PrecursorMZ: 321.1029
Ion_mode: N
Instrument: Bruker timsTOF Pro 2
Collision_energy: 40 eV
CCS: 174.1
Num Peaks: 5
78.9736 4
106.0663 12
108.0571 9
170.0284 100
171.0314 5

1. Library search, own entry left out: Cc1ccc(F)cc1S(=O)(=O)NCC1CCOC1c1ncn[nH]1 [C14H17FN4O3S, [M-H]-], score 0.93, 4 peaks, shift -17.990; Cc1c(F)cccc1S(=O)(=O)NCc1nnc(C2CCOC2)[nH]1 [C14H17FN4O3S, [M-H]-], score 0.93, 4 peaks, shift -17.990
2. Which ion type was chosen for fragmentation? [M-H]-
3. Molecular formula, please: C14H18N4O3S
4. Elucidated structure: Cc1ccccc1S(=O)(=O)NCC1CCOC1c1ncn[nH]1
